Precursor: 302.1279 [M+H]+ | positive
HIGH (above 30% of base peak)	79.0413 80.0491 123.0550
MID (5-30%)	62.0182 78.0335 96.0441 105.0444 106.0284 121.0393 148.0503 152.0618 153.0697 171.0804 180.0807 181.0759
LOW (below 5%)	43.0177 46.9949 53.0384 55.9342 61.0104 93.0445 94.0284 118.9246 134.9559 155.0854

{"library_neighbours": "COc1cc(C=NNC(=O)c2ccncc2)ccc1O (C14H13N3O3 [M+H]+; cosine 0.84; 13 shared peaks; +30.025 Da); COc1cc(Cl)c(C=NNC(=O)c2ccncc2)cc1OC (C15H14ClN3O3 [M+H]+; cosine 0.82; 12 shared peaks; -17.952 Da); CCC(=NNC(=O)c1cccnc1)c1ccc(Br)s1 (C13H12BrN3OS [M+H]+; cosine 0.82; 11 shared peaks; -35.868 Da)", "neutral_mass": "301.1215", "formula": "C19H15N3O", "precursor_ion": "C19H16N3O+", "groups": "amide, benzene ring, pyridine", "smiles": "C(=NNC(=O)c1cccnc1)c1ccc2c3c(cccc13)CC2", "instrument": "Orbitrap ID-X", "collision_energy": "NCE 60"}
